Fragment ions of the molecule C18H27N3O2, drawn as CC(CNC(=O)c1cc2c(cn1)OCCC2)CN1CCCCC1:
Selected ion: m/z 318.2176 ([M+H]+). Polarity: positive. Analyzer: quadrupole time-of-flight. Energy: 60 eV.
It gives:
77.0389:3 79.0545:5[C6H7+] 98.0970:3[C6H12N+] 133.0401:4[C7H5N2O+] 134.0605:100[C8H8NO+] 152.0711:3 161.0715:19[C9H9N2O+] 162.0556:15[C9H8NO2+]
CCS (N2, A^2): 179.8
